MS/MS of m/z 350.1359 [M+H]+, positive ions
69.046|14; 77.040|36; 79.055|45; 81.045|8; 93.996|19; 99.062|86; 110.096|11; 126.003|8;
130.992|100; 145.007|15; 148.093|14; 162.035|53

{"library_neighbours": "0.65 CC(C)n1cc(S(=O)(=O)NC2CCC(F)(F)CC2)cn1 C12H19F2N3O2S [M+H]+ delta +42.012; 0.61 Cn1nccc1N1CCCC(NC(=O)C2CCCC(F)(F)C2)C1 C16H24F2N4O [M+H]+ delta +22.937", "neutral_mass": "349.1272", "formula": "C14H21F2N3O3S", "smiles": "CN(C1CCC(F)(F)CC1)S(=O)(=O)c1cnn(C2CCOC2)c1", "name": "N-(4,4-difluorocyclohexyl)-N-methyl-1-(oxolan-3-yl)-1H-pyrazole-4-sulfonamide", "instrument": "Bruker timsTOF Pro 2", "collision_energy": "60 eV"}
